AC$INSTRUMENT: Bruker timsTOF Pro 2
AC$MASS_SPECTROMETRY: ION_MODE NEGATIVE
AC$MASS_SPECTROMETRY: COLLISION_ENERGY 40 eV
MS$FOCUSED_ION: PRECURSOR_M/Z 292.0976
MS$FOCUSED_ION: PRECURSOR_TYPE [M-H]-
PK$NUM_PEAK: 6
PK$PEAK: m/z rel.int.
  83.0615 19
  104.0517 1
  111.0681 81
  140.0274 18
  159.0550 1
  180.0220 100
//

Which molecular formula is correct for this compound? C13H16ClN5O
Functional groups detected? amide, benzene ring, aryl chloride
What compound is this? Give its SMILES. Cc1ccc(NC(=O)Cn2nnnc2C(C)C)c(Cl)c1
